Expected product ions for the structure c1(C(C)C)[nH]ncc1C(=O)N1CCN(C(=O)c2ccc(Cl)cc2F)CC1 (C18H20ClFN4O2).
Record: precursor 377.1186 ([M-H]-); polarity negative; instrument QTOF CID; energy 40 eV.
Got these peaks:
377.1194 100
128.9919 71
109.0775 10
108.9853 9
178.0990 8
241.0544 6
111.0568 5
247.1212 4
198.0138 3
162.0674 3
341.1409 2
Collision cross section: 196.6
